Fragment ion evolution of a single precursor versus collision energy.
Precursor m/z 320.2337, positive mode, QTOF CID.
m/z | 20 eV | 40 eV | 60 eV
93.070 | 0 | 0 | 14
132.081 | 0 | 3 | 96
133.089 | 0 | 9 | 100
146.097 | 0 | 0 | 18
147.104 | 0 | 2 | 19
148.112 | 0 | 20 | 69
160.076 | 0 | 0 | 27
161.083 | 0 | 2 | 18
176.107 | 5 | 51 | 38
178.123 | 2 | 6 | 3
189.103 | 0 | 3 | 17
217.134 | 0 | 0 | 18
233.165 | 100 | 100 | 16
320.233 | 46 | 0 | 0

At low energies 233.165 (C14H21N2O+) dominates the spectrum; 133.089 (C9H11N+) does so at high energies.
- Which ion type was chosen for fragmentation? [M+H]+
- Best-fit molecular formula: C18H29N3O2
- Structural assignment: C1CN(CCN(C)C(=O)c2ccc(C(C)C)nc2CC)CCO1
